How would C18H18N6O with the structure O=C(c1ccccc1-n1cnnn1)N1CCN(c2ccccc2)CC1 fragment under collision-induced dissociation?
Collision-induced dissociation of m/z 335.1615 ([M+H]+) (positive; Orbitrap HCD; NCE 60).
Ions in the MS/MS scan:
[81.033, 101]
[90.034, 760]
[92.049, 60]
[95.049, 67]
[104.049, 70]
[117.044, 558]
[118.065, 76]
[120.044, 59]
[120.081, 295]
[130.029, 67]
[145.039, 1000]
[188.082, 69]
